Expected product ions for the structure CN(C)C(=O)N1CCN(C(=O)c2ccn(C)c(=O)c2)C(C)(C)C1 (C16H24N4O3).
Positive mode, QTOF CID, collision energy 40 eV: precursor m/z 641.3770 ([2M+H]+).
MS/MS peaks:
mz: 98.097, 178.098, 179.082, 190.087, 232.145, 249.135, 276.135, 321.193
RelativeIntensity: 5, 2, 5, 5, 79, 11, 16, 100
label: C6H12N+, C9H12N3O+, C9H11N2O2+, C11H12NO2+, C13H18N3O+, C12H17N4O2+, C14H18N3O3+, C16H25N4O3+
Ion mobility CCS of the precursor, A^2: 240.4
